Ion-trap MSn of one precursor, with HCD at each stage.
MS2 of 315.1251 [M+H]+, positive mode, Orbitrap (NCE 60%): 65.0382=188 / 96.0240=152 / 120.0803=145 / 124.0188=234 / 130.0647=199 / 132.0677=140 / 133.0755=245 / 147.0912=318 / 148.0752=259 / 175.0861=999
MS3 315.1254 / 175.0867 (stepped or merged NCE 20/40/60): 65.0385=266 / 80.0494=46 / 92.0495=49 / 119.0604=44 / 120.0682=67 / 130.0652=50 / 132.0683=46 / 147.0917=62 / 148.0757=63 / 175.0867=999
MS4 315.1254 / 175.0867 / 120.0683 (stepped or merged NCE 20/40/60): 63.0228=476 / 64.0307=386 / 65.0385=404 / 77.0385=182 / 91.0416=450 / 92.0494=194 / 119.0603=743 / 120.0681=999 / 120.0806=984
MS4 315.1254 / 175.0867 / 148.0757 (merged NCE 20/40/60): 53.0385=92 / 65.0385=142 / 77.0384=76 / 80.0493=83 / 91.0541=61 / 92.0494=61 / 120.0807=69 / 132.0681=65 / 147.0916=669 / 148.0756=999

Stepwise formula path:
C16H16FN4O2+, minus C6H5FN2O gives C10H11N2O+, minus C3H3O gives C7H8N2+
C16H16FN4O2+, minus C6H5FN2O gives C10H11N2O+, minus CHN gives C9H10NO+
{"formula": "C16H15FN4O2", "smiles": "c1(F)cncc(C(=O)NCc2cncc(N3CCCC3=O)c2)c1"}
